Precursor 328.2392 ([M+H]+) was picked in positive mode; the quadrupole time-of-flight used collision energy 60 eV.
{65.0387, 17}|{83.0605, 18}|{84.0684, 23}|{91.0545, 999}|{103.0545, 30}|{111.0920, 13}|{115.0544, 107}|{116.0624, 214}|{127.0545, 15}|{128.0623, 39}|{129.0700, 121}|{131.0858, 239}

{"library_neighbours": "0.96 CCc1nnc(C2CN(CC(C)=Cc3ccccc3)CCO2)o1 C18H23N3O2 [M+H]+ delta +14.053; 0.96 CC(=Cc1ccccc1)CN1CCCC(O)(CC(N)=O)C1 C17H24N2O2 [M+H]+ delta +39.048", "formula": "C20H29N3O", "diagnostic_ions": "91.0545 = benzyl/tropylium", "smiles": "CC(=Cc1ccccc1)CN1CCN(C(C)C(=O)NC2CC2)CC1"}
